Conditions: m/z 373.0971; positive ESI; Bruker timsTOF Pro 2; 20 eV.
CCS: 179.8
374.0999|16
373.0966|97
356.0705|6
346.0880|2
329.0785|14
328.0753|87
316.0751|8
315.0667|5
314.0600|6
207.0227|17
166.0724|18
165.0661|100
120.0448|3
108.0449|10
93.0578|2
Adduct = [M+H]+
Neutral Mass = 372.0892
Candidate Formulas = C17H16N4O4S (+1.6 ppm), C13H15F2N6O3P (-3.5 ppm), C13H20F3N2O3PS (+3.7 ppm), C10H21N4O7PS (+8.0 ppm); 149 CHNOPSFCl formulas within 10 ppm
Formula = C17H16N4O4S
Fragments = 356.0705 C17H14N3O4S+, 328.0753 C16H14N3O3S+, 316.0751 C15H14N3O3S+, 314.0600 C15H12N3O3S+, 165.0661 C8H9N2O2+, 108.0449 C6H6NO+
Neutral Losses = H3N (ammonia) to 356.0705; CH3NO (formamide (or NH3 + CO)) to 328.0753
Smiles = NC(=O)COc1ccc(NS(=O)(=O)c2cnn(-c3ccccc3)c2)cc1
Name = 2-[4-(1-phenyl-1H-pyrazole-4-sulfonamido)phenoxy]acetamide
